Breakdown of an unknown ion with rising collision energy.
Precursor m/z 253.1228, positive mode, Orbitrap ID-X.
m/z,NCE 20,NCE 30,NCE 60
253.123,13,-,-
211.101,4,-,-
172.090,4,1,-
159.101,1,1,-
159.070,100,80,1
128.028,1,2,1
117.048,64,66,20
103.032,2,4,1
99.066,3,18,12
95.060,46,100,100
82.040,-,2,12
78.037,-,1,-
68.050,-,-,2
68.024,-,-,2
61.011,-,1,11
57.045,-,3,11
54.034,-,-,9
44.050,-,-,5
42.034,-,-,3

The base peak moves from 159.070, C5H11N4S+, at the lowest energy to 95.060, C5H7N2+, at the highest.
Q: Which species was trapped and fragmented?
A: [M+H]+
Q: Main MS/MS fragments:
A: 159.070 C5H11N4S+; 117.048 C4H9N2S+; 99.066 C3H7N4+; 95.060 C5H7N2+; 82.040 C3H4N3+; 61.011 C2H5S+; 57.045 C2H5N2+
Q: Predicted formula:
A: C10H16N6S
Q: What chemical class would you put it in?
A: Organoheterocyclic compounds > Azoles > Imidazoles
Q: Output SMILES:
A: CN=C(NC#N)NCCSCc1nc[nH]c1C
Q: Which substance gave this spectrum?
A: cimetidine
